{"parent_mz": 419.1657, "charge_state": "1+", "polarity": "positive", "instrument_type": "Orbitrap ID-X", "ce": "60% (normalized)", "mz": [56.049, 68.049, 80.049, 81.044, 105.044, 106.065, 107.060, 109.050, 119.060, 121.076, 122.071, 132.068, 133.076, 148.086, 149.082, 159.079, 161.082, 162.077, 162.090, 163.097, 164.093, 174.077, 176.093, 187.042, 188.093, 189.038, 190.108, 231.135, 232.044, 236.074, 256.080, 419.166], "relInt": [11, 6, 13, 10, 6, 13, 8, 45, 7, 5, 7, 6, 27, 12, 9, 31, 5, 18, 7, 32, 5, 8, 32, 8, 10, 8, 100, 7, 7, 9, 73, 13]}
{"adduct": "[M+H]+", "formula": "C17H17F3N10", "rdbe": "13", "groups": "piperazine, pyrimidine, trifluoromethyl", "smiles": "Cc1nc2ncnn2c(N2CCN(c3ccc4nnc(C(F)(F)F)n4n3)CC2)c1C"}
